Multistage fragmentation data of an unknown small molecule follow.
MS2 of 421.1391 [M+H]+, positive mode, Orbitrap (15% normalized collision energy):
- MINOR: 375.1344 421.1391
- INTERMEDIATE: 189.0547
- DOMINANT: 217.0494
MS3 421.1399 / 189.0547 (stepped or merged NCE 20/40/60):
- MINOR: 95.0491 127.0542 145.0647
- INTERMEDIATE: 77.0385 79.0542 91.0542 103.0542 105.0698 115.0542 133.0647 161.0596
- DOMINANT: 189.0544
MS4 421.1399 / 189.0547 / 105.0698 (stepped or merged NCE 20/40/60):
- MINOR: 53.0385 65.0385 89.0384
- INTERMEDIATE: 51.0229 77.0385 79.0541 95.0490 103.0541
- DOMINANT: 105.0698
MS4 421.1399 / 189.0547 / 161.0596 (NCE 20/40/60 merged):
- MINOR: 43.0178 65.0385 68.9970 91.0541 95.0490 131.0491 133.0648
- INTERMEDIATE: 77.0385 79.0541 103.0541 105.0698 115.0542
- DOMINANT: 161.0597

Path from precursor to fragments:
C23H21N2O6+, minus C12H12N2O3 gives C11H9O3+, minus CO gives C10H9O2+
- Identify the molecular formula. C23H20N2O6
- Class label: Organic acids and derivatives > Carboxylic acids and derivatives
- Annotation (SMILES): Cc1c(CC(=O)NC(Cc2c[nH]c3ccccc23)C(=O)O)c(=O)oc2cc(O)ccc12
- Which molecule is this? EiM07-20340
